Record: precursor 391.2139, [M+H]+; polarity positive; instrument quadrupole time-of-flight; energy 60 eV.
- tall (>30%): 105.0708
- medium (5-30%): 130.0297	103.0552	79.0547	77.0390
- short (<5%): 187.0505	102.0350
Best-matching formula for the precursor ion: C23H27N4O2+. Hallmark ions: 77.0390 = phenyl. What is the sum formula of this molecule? C23H26N4O2. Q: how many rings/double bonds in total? 13. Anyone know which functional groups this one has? amide, tertiary amine, benzene ring, piperidine. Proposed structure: Cc1noc(-c2ccccc2C(=O)NC2CCN(Cc3ccccc3C)CC2)n1.
